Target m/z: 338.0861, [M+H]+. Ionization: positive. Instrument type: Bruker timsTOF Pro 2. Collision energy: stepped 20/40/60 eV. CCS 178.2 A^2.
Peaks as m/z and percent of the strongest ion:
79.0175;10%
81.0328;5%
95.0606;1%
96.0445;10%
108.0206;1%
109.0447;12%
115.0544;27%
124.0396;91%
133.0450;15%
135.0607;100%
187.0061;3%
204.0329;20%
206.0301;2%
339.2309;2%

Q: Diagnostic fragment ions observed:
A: 109.0447 = fluorobenzyl
Q: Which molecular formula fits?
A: C16H16FNO4S
Q: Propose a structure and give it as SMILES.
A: CS(=O)(=O)Cc1ccc(C(=O)NC2CCc3c(F)cccc32)o1
